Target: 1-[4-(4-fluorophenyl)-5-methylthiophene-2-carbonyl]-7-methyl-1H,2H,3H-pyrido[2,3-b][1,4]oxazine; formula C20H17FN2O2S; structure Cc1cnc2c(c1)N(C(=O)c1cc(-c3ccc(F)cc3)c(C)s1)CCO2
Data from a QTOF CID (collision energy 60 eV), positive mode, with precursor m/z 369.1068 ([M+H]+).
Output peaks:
strong (>30%): 147.0608 219.0279 [C12H8FOS+]
medium (5-30%): 127.0546 146.0532 191.0330 [C11H8FS+]
weak (<5%): 133.0453 134.0528 145.0454 171.0270 176.0096 [C10H5FS+] 189.0177 [C11H6FS+] 190.0248 [C11H7FS+]
Collision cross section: 192.8
